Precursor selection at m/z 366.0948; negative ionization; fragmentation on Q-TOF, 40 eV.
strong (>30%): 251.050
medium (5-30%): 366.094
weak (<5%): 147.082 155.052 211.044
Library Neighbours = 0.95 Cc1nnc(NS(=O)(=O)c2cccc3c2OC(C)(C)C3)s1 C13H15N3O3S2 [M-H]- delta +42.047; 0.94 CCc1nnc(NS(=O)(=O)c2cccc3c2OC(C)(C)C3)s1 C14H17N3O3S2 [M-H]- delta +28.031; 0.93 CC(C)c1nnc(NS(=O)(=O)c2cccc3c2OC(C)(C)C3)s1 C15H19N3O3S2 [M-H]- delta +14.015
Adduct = [M-H]-
Candidate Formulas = C16H21N3O3S2 (-1.0 ppm), C13H22NO9P (-3.1 ppm), C16H19ClFN5S (-3.5 ppm), C10H18ClF4N5O3 (-3.7 ppm); 116 CHNOPSFCl formulas within 10 ppm
Formula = C16H21N3O3S2
Fragments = 155.052 C8H11OS-
Rdbe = 8
Smiles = CC1(C)Cc2cccc(S(=O)(=O)Nc3nnc(C(C)(C)C)s3)c2O1
